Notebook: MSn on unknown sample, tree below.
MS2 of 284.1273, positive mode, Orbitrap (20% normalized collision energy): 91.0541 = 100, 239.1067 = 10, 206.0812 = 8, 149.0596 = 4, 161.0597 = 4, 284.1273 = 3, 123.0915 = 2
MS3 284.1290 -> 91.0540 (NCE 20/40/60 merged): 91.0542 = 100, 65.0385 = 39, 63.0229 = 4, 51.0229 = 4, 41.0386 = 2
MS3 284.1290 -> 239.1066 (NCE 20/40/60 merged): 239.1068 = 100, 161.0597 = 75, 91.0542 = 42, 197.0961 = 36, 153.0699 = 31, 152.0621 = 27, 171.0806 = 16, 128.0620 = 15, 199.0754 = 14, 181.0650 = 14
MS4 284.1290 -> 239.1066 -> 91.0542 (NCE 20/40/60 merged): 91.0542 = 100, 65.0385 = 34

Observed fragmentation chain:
C17H18NO3+ -(C10H11NO3)-> C7H7+
C17H18NO3+ -(CH3NO)-> C16H15O2+ -(C9H8O2)-> C7H7+
Adduct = [M+H]+
Formula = C17H17NO3
Smiles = c1cccc(CNC(=O)C2Oc3ccccc3OC2C)c1
